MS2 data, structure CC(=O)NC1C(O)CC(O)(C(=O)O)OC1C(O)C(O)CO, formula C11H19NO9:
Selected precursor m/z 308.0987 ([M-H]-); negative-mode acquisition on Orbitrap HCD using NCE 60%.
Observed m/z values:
41.0028(7) 59.0133(11) 71.0497(8) 87.0082(100) 98.0606(32) 100.0399(3)
